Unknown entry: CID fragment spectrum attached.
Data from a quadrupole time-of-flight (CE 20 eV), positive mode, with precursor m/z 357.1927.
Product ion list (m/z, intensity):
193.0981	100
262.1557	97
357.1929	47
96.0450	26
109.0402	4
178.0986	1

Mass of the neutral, [M+H]+ basis: 357.1927 - 1.0073 = 356.1854 Da
Against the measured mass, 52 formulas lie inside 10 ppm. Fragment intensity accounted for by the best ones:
C12H24N10OS -0.3 ppm, 100%
C16H25FN4O4 -1.6 ppm, 100%
C19H24N4O3 +1.6 ppm, 100%
Rather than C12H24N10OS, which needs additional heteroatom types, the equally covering C19H24N4O3 is selected (+1.6 ppm, RDBE 10).
Peak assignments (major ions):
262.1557 C14H20N3O2+, loss of C5H5NO
193.0981 C10H13N2O2+, loss of C9H12N2O
109.0402 C5H5N2O+, loss of C14H20N2O2
96.0450 C5H6NO+, loss of C14H19N3O2
Record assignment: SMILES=Cc1c(C(=O)N2CCC(Oc3ccncc3)C2)cnn1C1CCOCC1; formula=C19H24N4O3
